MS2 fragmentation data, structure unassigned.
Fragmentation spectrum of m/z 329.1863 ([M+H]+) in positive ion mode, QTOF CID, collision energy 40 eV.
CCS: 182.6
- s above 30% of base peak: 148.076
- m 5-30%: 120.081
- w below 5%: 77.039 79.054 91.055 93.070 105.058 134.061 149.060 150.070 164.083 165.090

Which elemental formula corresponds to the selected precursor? C19H25N2O3+. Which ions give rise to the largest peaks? 148.076 C9H10NO+, 120.081 C8H10N+. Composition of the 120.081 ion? C8H10N+. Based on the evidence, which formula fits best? C19H24N2O3. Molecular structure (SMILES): c1(CCNC(=O)c2ccc(N(C)C)cc2)cc(OC)ccc1OC. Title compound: N-[2-(2,5-dimethoxyphenyl)ethyl]-4-(dimethylamino)benzamide.
